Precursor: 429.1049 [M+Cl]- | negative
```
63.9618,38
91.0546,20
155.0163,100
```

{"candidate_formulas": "C16H27ClF4O2S (-0.4 ppm), C18H25ClF2O5 (-0.9 ppm), C22H22N2O3S (+1.0 ppm), C14H18N8O6 (+1.4 ppm); 77 CHNOPSFCl formulas within 5 ppm", "formula": "C22H22N2O3S", "smiles": "Cc1ccc(COc2cccc(C=NNS(=O)(=O)c3ccc(C)cc3)c2)cc1", "instrument": "Orbitrap ID-X", "collision_energy": "NCE 60"}
